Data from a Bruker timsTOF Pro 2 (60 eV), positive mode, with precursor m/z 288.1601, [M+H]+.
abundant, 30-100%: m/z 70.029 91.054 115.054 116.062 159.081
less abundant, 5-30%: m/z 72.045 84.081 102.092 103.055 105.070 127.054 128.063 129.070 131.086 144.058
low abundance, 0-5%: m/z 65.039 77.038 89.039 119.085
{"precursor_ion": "C17H22NO3+", "fragments": "159.081 C11H11O+, 116.062 C9H8+, 70.029 C3H4NO+", "formula": "C17H21NO3", "rdbe": "8", "smiles": "Cc1ccc2c(CC(=O)N3CCOCC3C)coc2c1C"}
